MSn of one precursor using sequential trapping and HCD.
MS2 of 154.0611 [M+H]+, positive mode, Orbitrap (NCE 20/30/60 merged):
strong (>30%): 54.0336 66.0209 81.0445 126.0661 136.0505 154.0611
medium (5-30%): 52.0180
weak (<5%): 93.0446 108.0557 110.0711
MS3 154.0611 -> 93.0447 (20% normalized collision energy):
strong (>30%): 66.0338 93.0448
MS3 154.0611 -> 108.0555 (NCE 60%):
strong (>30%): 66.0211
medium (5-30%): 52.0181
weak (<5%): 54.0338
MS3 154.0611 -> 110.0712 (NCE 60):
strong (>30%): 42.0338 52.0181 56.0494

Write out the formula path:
C6H8N3O2+ -(CH3NO2)-> C5H5N2+
C6H8N3O2+ -(CH2O2)-> C5H6N3+
C6H8N3O2+ -(CO2)-> C5H8N3+
What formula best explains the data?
C6H7N3O2
Connectivity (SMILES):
CNc1cnc(C(=O)O)cn1
